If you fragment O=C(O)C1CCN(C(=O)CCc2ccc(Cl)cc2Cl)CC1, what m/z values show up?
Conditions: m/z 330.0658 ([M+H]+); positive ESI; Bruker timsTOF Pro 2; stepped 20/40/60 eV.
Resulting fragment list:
130.087 <100> (C6H12NO2+)
330.067 <48> (C15H18Cl2NO3+)
112.076 <45> (C6H10NO+)
158.977 <43> (C7H5Cl2+)
172.993 <29> (C8H7Cl2+)
84.081 <24> (C5H10N+)
137.016 <17> (C8H6Cl+)
102.047 <10> (C8H6+)
101.039 <8> (C8H5+)
94.065 <6> (C6H8N+)
Collision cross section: 172.5
